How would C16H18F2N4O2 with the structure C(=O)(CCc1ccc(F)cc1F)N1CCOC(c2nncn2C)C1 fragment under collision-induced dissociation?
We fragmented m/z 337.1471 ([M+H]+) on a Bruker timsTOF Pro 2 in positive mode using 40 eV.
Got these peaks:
mass = [84.0560, 86.0603, 98.0716, 127.0358, 141.0516, 169.1088, 254.0993]
rel = [145, 152, 129, 188, 198, 999, 118]
